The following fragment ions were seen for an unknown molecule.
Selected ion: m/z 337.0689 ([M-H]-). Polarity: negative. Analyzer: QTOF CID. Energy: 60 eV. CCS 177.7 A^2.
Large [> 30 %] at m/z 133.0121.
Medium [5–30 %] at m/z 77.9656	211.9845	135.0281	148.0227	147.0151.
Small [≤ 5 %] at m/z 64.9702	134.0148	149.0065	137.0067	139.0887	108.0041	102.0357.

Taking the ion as [M-H]-, the neutral mass is 337.0689 + 1.0073 = 338.0762 Da.
Of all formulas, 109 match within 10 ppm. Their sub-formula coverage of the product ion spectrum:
C15H18N2O3S2 +0.9 ppm, 100%
C12H19FN2O4S2 -2.5 ppm, 100%
C10H13F3N6O2S -3.3 ppm, 100%
Equal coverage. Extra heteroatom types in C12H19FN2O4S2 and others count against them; C15H18N2O3S2 stands (+0.9 ppm, RDBE 8).
So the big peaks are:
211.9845 C8H6NO2S2-, loss of C7H11NO
135.0281 C8H7S-, loss of C7H10N2O3S
133.0121 C8H5S-, loss of C7H12N2O3S
77.9656 NO2S-, loss of C15H17NOS
64.9702 HO2S-, loss of C15H16N2OS
Assign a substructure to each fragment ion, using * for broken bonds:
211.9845 *NS(=O)(=O)c1csc2ccccc12
135.0281 *c1csc2ccccc12
133.0121 *c1csc2ccccc12
77.9656 *NS(*)(=O)=O
Formula C15H18N2O3S2 - structure CN1CCC(CNS(=O)(=O)c2csc3ccccc23)CC1=O.
